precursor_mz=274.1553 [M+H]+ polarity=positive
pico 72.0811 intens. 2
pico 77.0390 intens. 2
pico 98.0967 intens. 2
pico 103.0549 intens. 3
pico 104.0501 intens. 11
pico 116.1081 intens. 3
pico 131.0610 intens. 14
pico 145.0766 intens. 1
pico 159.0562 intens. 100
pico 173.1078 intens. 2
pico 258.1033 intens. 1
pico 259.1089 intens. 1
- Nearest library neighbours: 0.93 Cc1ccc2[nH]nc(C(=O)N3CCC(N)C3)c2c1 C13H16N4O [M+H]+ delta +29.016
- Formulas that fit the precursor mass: C15H19N3O2 (+1.1 ppm), C8H19N9S (-1.4 ppm), C10H20ClN7 (+4.2 ppm), C9H21F2N3O4 (-7.3 ppm); 12 CHNOPSFCl formulas within 10 ppm
- So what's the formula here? C15H19N3O2
- Which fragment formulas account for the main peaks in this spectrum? 159.0562 C9H7N2O+, 131.0610 C8H7N2+, 116.1081 C6H14NO+
- Identify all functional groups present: amide, benzene ring, pyrazole
- What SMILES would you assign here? C1COC(C)CN(C(=O)c2n[nH]c3c(C)cccc23)C1
- Putative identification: 7-methyl-3-(2-methyl-1,4-oxazepane-4-carbonyl)-1H-indazole
- Instrument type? Bruker timsTOF Pro 2
- CE: 40 eV
- Collision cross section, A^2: 161.5
